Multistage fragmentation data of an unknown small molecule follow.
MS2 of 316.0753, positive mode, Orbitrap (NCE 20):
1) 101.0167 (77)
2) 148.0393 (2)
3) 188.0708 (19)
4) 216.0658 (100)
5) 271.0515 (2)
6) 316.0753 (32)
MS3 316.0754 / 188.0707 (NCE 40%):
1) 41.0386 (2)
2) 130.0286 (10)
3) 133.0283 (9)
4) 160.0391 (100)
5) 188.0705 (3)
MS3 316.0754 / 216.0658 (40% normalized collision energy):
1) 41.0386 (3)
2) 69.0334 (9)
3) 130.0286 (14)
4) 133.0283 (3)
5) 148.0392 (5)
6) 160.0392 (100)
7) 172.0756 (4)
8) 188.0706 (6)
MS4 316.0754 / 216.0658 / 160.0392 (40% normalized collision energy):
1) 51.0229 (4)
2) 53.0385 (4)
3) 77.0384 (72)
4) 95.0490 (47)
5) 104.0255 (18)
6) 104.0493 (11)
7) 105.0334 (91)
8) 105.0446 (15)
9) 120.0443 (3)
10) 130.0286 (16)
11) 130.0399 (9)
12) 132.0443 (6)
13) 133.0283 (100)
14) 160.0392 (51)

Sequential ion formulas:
C15H14N3O3S+, minus C4H4N2OS gives C11H10NO2+
C15H14N3O3S+, minus C3H4N2S gives C12H10NO3+, minus C3H4O gives C9H6NO2+
Q: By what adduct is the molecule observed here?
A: [M+H]+
Q: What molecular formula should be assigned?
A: C15H13N3O3S
Q: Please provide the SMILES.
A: O=C(CCCN1C(=O)c2ccccc2C1=O)Nc1nccs1
